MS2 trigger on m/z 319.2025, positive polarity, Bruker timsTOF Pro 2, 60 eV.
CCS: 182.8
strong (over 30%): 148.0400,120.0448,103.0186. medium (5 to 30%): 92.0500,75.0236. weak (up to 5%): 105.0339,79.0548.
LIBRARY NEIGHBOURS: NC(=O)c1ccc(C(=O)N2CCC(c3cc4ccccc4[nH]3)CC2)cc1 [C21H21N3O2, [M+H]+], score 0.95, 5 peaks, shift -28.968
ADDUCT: [M+H]+
CANDIDATE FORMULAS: C16H31O4P (-2.4 ppm), C18H26N2O3 (+2.8 ppm), C16H23FN6 (-5.0 ppm), C15H30N2O3S (-7.8 ppm); 18 CHNOPSFCl formulas within 10 ppm
FORMULA: C18H26N2O3
FRAGMENTS: 148.0400 C8H6NO2+, 120.0448 C7H6NO+, 103.0186 C7H3O+, 92.0500 C6H6N+, 79.0548 C6H7+, 75.0236 C6H3+
RDBE: 7
SMILES: CC(C)(C)C1OCCCC1CNC(=O)c1ccc(C(N)=O)cc1
